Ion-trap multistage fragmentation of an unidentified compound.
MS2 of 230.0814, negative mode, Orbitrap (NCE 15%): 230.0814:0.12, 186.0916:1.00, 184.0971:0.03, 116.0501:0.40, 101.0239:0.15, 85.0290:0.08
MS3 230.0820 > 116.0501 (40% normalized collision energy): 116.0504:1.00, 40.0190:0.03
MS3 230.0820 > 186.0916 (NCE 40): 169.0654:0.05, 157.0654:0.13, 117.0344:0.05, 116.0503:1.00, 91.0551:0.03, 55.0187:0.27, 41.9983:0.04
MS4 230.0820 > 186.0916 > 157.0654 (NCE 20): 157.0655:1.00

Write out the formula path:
C13H12NO3- -(C5H6O3)-> C8H6N-
C13H12NO3- -(CO2)-> C12H12NO- -(CH3N)-> C11H9O-
Ion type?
[M-H]-
Deduce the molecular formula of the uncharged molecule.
C13H13NO3
What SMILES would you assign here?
C1CC1(C(=O)O)C(=O)N1Cc2ccccc2C1
